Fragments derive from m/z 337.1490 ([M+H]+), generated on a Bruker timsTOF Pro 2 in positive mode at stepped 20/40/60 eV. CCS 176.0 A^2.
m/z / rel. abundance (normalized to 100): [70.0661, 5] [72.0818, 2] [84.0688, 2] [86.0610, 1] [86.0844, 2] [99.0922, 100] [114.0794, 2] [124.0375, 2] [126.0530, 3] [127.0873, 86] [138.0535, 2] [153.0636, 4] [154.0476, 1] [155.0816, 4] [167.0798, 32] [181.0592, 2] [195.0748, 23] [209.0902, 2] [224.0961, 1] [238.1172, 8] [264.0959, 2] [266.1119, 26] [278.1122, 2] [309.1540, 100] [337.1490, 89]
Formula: C13H19F3N4O3
Smiles: CN1CCN(CC(=O)N2CCN(CC(F)(F)F)C(=O)C2)CC1=O
